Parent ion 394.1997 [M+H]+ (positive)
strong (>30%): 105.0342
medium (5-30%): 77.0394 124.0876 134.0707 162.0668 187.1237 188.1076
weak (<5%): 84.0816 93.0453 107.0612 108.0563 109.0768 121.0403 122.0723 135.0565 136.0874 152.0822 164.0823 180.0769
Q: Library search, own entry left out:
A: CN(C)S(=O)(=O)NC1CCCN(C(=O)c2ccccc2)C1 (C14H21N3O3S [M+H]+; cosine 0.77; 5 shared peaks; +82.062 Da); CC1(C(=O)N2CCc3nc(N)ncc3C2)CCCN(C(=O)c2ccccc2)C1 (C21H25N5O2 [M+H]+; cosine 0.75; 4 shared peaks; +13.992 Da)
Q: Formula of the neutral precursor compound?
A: C20H23N7O2
Q: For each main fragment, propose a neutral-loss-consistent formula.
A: 188.1076 C12H14NO+; 187.1237 C12H15N2+; 162.0668 C8H8N3O+; 105.0342 C7H5O+; 77.0394 C6H5+
Q: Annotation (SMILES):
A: Cc1c(C(=O)NC2CCN(C(=O)c3ccccc3)CC2)nnn1-c1ccn(C)n1
Q: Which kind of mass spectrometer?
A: Bruker timsTOF Pro 2
Q: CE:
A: 40 eV
Q: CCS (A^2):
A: 195.6
